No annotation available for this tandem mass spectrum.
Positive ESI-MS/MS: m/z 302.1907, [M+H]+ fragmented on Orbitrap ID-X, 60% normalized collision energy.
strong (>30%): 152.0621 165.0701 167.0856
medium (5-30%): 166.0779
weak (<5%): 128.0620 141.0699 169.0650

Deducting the [M+H]+ adduct from the precursor gives 302.1907 - 1.0073 = 301.1834 Da.
5 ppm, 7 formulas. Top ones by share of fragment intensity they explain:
C22H23N +1.2 ppm, 99%
C19H24FNO -2.6 ppm, 78%
C12H21F2N7 +2.6 ppm, 99%
Tied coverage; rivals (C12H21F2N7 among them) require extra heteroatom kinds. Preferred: C22H23N, +1.2 ppm, RDBE 12.
Fragments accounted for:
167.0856 C13H11+, loss of C9H13N
166.0779 C13H10+, loss of C9H14N
165.0701 C13H9+, loss of C9H15N
Our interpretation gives N-Benzhydryl-alpha-methylphenethylamine (C22H23N): c1ccccc1C(NC(C)Cc1ccccc1)c1ccccc1
